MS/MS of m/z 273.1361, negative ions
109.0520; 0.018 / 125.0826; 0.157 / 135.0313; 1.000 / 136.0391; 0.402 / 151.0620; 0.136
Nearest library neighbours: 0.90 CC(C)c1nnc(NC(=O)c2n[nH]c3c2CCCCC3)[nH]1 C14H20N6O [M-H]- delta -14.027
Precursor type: [M-H]-
Suggest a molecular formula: C14H18N4O2
Deduce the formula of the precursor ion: C14H17N4O2-
What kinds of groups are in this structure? amide, methoxy, benzene ring
Connectivity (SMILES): COC(C(=O)Nc1nnc(C(C)C)[nH]1)c1ccccc1
Instrument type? Bruker timsTOF Pro 2
Energy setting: 60 eV
CCS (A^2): 171.2
